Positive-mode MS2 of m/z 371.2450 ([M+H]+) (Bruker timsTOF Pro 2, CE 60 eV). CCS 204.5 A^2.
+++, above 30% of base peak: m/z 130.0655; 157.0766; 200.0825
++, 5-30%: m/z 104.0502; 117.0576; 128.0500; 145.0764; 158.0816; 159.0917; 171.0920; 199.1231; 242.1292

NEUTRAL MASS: 370.2369
FORMULA: C21H30N4O2
FRAGMENTS: 242.1292 C14H16N3O+, 200.0825 C11H10N3O+, 199.1231 C13H15N2+, 157.0766 C10H9N2+, 145.0764 C9H9N2+
SMILES: c1(-n2cc(CNC(=O)NC3CCOC(C)(C)C3)c(C(C)C)n2)ccccc1
NAME: 1-(2,2-dimethyloxan-4-yl)-3-{[1-phenyl-3-(propan-2-yl)-1H-pyrazol-4-yl]methyl}urea
